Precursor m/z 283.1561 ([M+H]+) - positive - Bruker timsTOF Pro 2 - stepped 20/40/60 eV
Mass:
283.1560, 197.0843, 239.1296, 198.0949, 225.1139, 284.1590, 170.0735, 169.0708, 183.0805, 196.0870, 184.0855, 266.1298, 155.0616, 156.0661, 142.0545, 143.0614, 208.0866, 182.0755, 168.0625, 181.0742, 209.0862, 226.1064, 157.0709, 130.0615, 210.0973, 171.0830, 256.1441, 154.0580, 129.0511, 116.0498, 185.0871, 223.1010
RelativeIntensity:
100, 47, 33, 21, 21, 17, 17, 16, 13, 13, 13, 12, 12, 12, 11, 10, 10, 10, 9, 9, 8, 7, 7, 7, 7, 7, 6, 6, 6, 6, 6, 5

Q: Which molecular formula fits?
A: C16H18N4O
Q: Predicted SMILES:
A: CC1CN(c2cccc(-n3cccn3)c2C#N)CCCO1
Q: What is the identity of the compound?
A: 2-(2-methyl-1,4-oxazepan-4-yl)-6-(1H-pyrazol-1-yl)benzonitrile
